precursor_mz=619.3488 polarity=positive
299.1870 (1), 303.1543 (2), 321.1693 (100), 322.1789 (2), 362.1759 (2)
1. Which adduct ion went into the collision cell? [2M+Na]+
2. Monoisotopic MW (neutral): 298.1794
3. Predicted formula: C17H22N4O
4. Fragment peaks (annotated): 321.1693 C17H22N4NaO+
5. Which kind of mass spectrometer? Bruker timsTOF Pro 2
6. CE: 40 eV
7. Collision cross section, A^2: 232.1
